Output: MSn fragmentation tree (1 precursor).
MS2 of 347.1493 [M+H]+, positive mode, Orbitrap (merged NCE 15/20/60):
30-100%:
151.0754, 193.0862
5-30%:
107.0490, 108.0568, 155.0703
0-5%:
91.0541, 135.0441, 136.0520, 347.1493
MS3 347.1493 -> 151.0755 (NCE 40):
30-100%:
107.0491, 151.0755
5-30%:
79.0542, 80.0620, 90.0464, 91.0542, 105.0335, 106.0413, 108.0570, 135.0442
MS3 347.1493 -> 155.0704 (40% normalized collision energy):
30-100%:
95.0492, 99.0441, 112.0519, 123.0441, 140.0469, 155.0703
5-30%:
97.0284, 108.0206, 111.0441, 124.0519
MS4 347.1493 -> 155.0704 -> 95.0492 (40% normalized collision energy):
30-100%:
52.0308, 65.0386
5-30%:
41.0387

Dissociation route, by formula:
C19H23O6+ -(C10H12O4)-> C9H11O2+
C19H23O6+ -(C11H12O3)-> C8H11O3+ -(C2H4O2)-> C6H7O+
{"formula": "C19H22O6", "name": "3-(3,4-dimethoxyphenyl)-1-(2-hydroxy-4,6-dimethoxyphenyl)propan-1-one", "smiles": "COc1cc(O)c(C(=O)CCc2ccc(OC)c(OC)c2)c(OC)c1"}
